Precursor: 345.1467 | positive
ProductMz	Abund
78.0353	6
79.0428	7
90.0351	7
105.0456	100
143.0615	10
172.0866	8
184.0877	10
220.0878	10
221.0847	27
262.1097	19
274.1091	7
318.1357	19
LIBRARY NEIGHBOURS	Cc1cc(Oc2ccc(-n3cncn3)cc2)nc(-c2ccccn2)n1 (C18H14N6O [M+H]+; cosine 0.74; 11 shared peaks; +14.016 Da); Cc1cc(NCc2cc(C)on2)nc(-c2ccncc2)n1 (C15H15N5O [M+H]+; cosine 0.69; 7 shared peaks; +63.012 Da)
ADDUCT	[M+H]+
NEUTRAL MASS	344.1386
CANDIDATE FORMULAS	C17H25ClO5 (+1.1 ppm), C13H26FO7P (-1.7 ppm), C19H16N6O (+2.5 ppm), C11H26ClN4O4P (+4.1 ppm); 67 CHNOPSFCl formulas within 10 ppm
FORMULA	C19H16N6O
FRAGMENTS	184.0877 C11H10N3+, 172.0866 C10H10N3+, 105.0456 C6H5N2+, 90.0351 C6H4N+, 79.0428 C5H5N+
SMILES	Cc1nc(-c2cccnc2)nc(Oc2ccc(-n3cncn3)cc2)c1C
INSTRUMENT	Bruker timsTOF Pro 2
COLLISION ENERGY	60 eV
CCS	182.4
